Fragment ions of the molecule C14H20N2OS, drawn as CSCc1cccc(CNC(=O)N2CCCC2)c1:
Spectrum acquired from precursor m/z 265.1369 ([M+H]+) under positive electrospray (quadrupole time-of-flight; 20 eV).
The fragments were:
+++, >30% | 70.0653 [C4H8N+]; 217.1340 [C13H17N2O+]
++, 5-30% | 72.0809 [C4H10N+]; 98.0603 [C5H8NO+]; 105.0698 [C8H9+]; 151.0576 [C9H11S+]; 265.1371 [C14H21N2OS+]
CCS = 163.8
